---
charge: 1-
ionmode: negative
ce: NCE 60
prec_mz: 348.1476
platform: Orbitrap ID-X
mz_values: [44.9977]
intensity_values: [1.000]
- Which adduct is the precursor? [M+HCOO]-
- Mass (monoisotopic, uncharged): 303.1495
- Predicted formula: C15H18FN5O
- Which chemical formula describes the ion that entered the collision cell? C16H19FN5O3-
- Structural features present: amide; benzene ring; aryl fluoride
- Proposed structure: CC(NC(=O)C1CCNc2c1nnn2C)c1ccc(F)cc1
